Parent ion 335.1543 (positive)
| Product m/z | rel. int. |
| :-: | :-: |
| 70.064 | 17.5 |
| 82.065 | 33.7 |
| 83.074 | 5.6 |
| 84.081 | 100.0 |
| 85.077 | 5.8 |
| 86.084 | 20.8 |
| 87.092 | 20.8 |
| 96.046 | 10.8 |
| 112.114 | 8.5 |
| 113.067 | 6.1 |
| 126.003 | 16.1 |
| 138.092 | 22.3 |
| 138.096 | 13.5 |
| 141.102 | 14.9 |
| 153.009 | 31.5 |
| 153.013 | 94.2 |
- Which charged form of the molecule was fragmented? [M+H]+
- What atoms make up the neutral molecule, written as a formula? C16H22N4O2S
- Diagnostic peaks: 70.064 = pyrrolinium (proline/pyrrolidine immonium)
- Rings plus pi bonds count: 8
- Identified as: 3-{3-[3-(dimethylamino)-4-methylpyrrolidin-1-yl]-3-oxopropyl}-3H,4H-thieno[2,3-d]pyrimidin-4-one
- What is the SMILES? CC1CN(C(=O)CCn2cnc3sccc3c2=O)CC1N(C)C
- Instrument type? Bruker timsTOF Pro 2
- Which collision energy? 60 eV
- Collision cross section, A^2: 171.4
